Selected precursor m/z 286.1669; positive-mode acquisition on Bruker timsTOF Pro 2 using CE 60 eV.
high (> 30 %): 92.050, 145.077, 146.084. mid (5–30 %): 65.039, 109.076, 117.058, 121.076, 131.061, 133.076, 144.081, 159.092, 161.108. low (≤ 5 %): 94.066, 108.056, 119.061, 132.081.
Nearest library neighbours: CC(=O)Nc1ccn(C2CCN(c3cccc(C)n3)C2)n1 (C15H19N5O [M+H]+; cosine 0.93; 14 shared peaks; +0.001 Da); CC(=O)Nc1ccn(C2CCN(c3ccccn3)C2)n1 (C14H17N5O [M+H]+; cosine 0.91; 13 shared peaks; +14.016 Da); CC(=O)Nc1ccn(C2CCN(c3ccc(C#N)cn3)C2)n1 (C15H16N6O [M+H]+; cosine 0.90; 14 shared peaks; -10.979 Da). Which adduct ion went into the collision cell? [M+H]+. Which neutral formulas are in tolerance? C15H19N5O (+2.3 ppm), C11H24FNO6 (+3.0 ppm), C10H19F4N5 (+6.9 ppm), C10H25FN3O3P (-7.5 ppm); 14 CHNOPSFCl formulas within 10 ppm. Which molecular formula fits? C15H19N5O. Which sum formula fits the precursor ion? C15H20N5O+. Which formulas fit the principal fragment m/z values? 146.084 C9H10N2+, 145.077 C9H9N2+, 92.050 C6H6N+. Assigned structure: CC(=O)Nc1ccn(C2CCN(c3cc(C)ccn3)C2)n1.
